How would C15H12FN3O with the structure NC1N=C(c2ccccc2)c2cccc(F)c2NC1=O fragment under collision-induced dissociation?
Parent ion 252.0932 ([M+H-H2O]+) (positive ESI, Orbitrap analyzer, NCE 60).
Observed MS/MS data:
122.040:18 147.035:100 178.065:24 225.082:100
